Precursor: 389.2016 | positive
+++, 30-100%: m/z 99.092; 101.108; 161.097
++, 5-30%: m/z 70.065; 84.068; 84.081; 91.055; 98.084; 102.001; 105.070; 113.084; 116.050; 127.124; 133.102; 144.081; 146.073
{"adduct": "[M+H]+", "neutral_mass": "388.1933", "formula": "C20H28N4O2S", "fragments": "127.124 C7H15N2+, 102.001 C3H4NOS+, 101.108 C5H13N2+, 99.092 C5H11N2+, 98.084 C5H10N2+, 84.081 C5H10N+, 84.068 C4H8N2+, 70.065 C4H8N+", "rdbe": "9", "smiles": "CC(Sc1nnc(-c2ccc(C(C)(C)C)cc2)o1)C(=O)N1CCN(C)CC1", "instrument": "Bruker timsTOF Pro 2", "collision_energy": "60 eV", "ccs": "202.0"}
